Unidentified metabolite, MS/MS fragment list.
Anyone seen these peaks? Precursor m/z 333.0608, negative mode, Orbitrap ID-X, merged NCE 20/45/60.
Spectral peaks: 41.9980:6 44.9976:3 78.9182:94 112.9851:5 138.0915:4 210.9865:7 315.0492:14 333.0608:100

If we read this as [M-H]-, the neutral should be 333.0608 + 1.0073 = 334.0681 Da.
Elemental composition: C16H19BrN2O, 0.0 ppm, RDBE 8.
Here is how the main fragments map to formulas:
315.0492 C16H16BrN2-, loss of water (H2O)
210.9865 C8H8BrN2-, loss of C8H10O
138.0915 C8H12NO-, loss of C8H6BrN
78.9182 Br-, loss of C16H18N2O; bromide
41.9980 CNO-, loss of C15H18BrN; cyanate
Annotated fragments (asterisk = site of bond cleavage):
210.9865 *NN=C(C)c1ccc(Br)cc1
138.0915 *NC(=O)C1C2CCCCC21
Best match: CC(=NNC(=O)C1C2CCCCC21)c1ccc(Br)cc1 [C16H19BrN2O]
Because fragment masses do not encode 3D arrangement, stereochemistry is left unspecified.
